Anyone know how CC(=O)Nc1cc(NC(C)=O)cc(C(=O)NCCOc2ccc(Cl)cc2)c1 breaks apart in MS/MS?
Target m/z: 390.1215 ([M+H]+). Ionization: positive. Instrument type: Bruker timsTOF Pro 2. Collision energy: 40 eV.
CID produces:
219.0772	100	C11H11N2O3+
191.0822	85	C10H11N2O2+
149.0715	31	C8H9N2O+
150.0553	14
107.0607	13
262.1188	8	C13H16N3O3+
218.0925	6	C11H12N3O2+
108.0450	6
Ion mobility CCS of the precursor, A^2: 203.1
